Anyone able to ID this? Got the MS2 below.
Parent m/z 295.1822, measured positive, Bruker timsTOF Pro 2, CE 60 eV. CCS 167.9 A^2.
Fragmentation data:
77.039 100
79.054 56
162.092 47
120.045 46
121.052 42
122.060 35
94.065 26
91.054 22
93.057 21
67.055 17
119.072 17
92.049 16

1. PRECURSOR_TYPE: [M+H]+
2. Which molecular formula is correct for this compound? C16H23FN2O2
3. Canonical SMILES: Cc1cc(C(=O)N2CCCC(F)(CO)C2)c(C)n1C1CC1
